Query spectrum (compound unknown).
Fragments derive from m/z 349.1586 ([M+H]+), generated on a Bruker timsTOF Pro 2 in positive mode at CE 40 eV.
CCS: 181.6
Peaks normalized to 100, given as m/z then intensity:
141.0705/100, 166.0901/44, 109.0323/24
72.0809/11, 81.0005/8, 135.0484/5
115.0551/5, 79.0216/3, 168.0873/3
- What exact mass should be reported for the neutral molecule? 348.1508
- State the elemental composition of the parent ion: C18H25N2O3S+
- What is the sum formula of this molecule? C18H24N2O3S
- What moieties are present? urea, benzene ring
- Give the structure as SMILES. CCS(=O)(=O)CC(C)N(C)C(=O)NCc1cccc2ccccc12
